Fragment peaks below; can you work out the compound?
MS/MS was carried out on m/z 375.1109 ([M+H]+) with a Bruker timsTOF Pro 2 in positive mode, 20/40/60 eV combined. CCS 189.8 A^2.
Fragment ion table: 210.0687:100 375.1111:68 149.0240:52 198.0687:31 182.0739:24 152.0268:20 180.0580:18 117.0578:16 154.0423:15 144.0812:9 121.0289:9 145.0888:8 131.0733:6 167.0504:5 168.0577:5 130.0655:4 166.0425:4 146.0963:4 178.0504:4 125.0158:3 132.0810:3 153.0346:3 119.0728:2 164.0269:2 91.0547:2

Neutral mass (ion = [M+H]+): 375.1109 - 1.0073 = 374.1036 Da.
Searched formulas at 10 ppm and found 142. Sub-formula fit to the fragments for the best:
C14H16F2N4O6 -0.4 ppm, 100%
C11H19N8O3PS -0.6 ppm, 100%
C19H19ClN2O4 +0.8 ppm, 100%
C18H19N2O5P +1.2 ppm, 100%
C15H20FN2O6P -1.8 ppm, 100%
Coverage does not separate C19H19ClN2O4 from C14H16F2N4O6; the formula is C19H19ClN2O4 (+0.8 ppm, RDBE 11).
MS2 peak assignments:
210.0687 C11H13ClNO+, loss of C8H7NO3
198.0687 C10H13ClNO+, loss of C9H7NO3
182.0739 C10H13ClN+, loss of C9H7NO4
180.0580 C10H11ClN+, loss of C9H9NO4
152.0268 C8H7ClN+, loss of C11H13NO4
149.0240 C8H5O3+, loss of C11H15ClN2O
117.0578 C8H7N+, loss of C11H13ClNO4
Possible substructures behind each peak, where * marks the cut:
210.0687 *Cc1cc(Cl)ccc1N1CCOCC1
198.0687 *c1cc(Cl)ccc1N1CCOCC1
149.0240 *C(=O)c1cccc(C(=O)O)c1
Spectrum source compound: N(Cc1cc(Cl)ccc1N1CCOCC1)C(=O)c1cccc(C(=O)O)c1, C19H19ClN2O4.
